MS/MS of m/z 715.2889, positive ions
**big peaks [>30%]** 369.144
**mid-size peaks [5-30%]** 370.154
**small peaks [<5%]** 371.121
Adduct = [2M+Na]+
Formula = C16H21F3N2O3
Instrument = Bruker timsTOF Pro 2
Collision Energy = 40 eV
Ccs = 249.9
